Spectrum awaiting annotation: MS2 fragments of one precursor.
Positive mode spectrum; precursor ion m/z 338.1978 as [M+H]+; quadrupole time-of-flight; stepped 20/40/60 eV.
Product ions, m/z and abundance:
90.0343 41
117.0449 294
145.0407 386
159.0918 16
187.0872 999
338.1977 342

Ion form [M+H]+; neutral M computed as 338.1978 - 1.0073 = 337.1905.
Entry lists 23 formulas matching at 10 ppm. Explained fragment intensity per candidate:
C19H23N5O +0.8 ppm, 100%
C16H24FN5O2 -2.6 ppm, 100%
C17H28N3O2P -4.1 ppm, 100%
C16H27N5OS -9.2 ppm, 100%
C16H33ClNO2P -9.5 ppm, 98%
Candidate C19H23N5O preferred (+0.8 ppm, RDBE 11); candidates such as C16H24FN5O2 achieve the same coverage only with more heteroatom kinds.
Product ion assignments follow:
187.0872 C11H11N2O+, loss of C8H13N3
145.0407 C8H5N2O+, loss of C11H19N3
117.0449 C7H5N2+, loss of C12H19N3O
90.0343 C6H4N+, loss of C13H20N4O
So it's c1nc2cc(C(=O)N3CCCC(c4ccn[nH]4)C3)ccc2n1C(C)C, which fits C19H23N5O.
